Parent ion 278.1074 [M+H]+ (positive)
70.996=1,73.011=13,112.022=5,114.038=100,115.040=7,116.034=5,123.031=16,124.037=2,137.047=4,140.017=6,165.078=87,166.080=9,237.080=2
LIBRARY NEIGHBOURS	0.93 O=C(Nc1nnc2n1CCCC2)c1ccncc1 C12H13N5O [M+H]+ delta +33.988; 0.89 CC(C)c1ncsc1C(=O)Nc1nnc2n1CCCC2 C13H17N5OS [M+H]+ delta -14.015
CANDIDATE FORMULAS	C7H18F2N3O4P (-0.6 ppm), C8H18ClF2N3O3 (-1.3 ppm), C12H15N5OS (+1.4 ppm), C9H13F6N3 (-4.5 ppm), C9H13F2N5O3 (+5.3 ppm); 24 CHNOPSFCl formulas within 10 ppm
FORMULA	C12H15N5OS
SMILES	Cc1nc(C)c(C(=O)Nc2nnc3n2CCCC3)s1
INSTRUMENT	Bruker timsTOF Pro 2
COLLISION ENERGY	40 eV
CCS	163.6
